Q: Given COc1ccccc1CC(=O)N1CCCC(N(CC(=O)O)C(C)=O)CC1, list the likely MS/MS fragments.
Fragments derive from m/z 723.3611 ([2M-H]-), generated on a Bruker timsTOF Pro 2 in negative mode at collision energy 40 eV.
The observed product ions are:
171.1138 2%
317.1869 6%
319.1661 27%
361.1766 100%
